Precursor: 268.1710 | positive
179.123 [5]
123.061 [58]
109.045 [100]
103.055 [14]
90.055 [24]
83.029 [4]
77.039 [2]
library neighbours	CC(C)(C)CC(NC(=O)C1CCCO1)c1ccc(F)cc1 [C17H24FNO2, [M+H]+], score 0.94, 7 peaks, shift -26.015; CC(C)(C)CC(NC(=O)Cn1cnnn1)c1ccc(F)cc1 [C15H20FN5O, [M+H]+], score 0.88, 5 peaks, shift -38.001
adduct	[M+H]+
candidate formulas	C15H22FNO2 (+1.0 ppm), C10H23ClFN5 (+4.2 ppm), C18H21NO (+5.3 ppm); 8 CHNOPSFCl formulas within 10 ppm
formula	C15H22FNO2
fragments	179.123 C12H16F+; 123.061 C8H8F+; 109.045 C7H6F+; 90.055 C3H8NO2+
groups	amide; methoxy; benzene ring; aryl fluoride
smiles	COCC(=O)NC(CC(C)(C)C)c1ccc(F)cc1
instrument	Bruker timsTOF Pro 2
collision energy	20/40/60 eV combined
ccs	163.1
